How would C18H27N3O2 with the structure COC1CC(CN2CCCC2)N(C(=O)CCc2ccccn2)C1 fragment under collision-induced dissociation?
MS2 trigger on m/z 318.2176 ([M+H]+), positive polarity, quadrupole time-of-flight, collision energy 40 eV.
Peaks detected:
106.0655;32 (C7H8N+), 114.0917;7 (C6H12NO+), 118.0655;11 (C8H8N+), 134.0603;100 (C8H8NO+), 168.1023;3 (C9H14NO2+), 215.1181;4 (C13H15N2O+), 247.1445;40 (C14H19N2O2+)
